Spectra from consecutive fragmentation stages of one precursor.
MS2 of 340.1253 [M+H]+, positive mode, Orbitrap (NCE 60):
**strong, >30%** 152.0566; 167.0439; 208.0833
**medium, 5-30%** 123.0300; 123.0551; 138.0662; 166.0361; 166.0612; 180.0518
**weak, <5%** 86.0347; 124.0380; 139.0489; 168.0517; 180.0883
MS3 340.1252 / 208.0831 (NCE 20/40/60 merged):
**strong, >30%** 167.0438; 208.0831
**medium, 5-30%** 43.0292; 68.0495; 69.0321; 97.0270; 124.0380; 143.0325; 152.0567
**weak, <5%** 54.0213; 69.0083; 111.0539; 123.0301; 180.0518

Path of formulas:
C13H18N5O6+, minus C5H8O4 gives C8H10N5O2+
Q: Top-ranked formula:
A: C13H17N5O6
Q: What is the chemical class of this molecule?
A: Purine nucleosides
Q: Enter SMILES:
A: C=CCn1c(=O)n(C2OC(CO)C(O)C2O)c2[nH]c(N)nc(=O)c21
